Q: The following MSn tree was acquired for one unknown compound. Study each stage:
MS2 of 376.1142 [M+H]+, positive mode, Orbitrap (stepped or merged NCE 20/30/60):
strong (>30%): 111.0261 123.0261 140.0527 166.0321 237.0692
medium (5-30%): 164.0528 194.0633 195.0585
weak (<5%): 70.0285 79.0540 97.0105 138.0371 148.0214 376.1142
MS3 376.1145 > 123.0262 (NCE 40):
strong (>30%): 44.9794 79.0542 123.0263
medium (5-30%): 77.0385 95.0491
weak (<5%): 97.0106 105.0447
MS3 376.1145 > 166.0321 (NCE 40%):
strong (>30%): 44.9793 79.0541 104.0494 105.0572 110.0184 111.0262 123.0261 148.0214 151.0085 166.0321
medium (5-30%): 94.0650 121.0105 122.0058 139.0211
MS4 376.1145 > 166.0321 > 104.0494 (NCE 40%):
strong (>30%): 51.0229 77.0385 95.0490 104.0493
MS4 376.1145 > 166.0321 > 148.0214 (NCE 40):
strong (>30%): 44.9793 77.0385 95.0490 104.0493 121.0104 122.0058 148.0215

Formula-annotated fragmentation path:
C18H22N3O2S2+ -(C11H15N3O2S)-> C7H7S+
C18H22N3O2S2+ -(C10H14N2OS)-> C8H8NOS+ -(CH2OS)-> C7H6N+
C18H22N3O2S2+ -(C10H14N2OS)-> C8H8NOS+ -(H2O)-> C8H6NS+
{"formula": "C18H21N3O2S2", "smiles": "O=C(CCNC(=O)N1CCc2sccc2C1)N1CCc2sccc2C1"}
